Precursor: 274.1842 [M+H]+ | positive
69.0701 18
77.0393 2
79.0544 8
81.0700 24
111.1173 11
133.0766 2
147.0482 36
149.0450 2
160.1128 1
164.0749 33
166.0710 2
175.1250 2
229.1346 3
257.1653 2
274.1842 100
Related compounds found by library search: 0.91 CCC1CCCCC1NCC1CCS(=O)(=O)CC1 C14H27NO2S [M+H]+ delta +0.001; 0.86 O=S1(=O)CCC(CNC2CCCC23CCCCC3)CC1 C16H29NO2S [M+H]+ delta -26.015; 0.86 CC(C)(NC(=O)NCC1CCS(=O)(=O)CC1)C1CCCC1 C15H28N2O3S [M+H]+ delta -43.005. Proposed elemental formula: C14H27NO2S. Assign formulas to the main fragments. 164.0749 C6H14NO2S+, 147.0482 C6H11O2S+, 111.1173 C8H15+, 81.0700 C6H9+, 79.0544 C6H7+, 69.0701 C5H9+. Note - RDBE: 2. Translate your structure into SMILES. CC1CCC(NCC2CCS(=O)(=O)CC2)CC1C. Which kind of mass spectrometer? Bruker timsTOF Pro 2. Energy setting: stepped 20/40/60 eV. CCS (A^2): 167.5.
